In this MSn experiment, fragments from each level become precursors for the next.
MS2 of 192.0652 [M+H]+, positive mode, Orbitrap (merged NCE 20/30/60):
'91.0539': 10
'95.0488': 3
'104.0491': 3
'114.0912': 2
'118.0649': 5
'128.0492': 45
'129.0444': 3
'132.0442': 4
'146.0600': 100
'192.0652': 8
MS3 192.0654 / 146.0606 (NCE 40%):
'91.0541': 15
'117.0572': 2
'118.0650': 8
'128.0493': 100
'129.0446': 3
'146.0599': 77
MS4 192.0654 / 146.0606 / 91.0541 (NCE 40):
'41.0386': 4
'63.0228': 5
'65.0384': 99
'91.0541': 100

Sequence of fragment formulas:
C10H10NO3+, minus CH2O2 gives C9H8NO+, minus C2HNO gives C7H7+
FORMULA: C10H9NO3
SMILES: O=C1CC(C(=O)O)c2ccccc2N1
